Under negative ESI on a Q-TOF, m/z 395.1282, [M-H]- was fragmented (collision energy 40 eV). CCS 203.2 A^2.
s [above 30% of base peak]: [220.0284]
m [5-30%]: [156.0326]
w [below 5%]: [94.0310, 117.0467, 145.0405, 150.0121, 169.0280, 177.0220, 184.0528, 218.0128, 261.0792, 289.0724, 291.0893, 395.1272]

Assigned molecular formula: C21H21ClN4O2. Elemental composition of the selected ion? C21H20ClN4O2-. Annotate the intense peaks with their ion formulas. 220.0284 C10H7ClN3O-; 94.0310 C5H4NO-. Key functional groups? benzene ring, pyridine, aryl chloride. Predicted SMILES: O=c1c(Cl)c(NCc2cccnc2OC2CCCC2)cnn1-c1ccccc1.
